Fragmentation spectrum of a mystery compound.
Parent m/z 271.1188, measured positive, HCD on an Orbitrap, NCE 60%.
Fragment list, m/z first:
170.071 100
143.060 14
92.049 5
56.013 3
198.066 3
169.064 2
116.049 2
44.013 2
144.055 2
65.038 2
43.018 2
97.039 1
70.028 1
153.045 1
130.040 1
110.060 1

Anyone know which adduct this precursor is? [M+H]+. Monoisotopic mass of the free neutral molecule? 270.1117. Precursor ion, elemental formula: C14H15N4O2+. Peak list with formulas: 170.071 C10H8N3+, 143.060 C9H7N2+, 92.049 C6H6N+, 56.013 C2H2NO+. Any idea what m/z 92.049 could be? C6H6N+. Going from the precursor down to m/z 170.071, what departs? C4H7NO2. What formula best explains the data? C14H14N4O2. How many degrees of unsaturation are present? 10. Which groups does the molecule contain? amide; alcohol; aniline nitrogen; benzene ring; pyrimidine. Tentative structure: O=C(c1cccc(Nc2ncccn2)c1)N1CC(O)C1.
